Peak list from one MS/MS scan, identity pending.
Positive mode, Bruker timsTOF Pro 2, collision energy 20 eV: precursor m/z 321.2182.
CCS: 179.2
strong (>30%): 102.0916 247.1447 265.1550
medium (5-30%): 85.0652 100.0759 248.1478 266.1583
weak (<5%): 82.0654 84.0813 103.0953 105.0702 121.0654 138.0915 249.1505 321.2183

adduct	[M+H]+
formula	C18H28N2O3
groups	urea; benzene ring
smiles	CC(C)(C)OCc1cccc(CNC(=O)NCC2CCCO2)c1
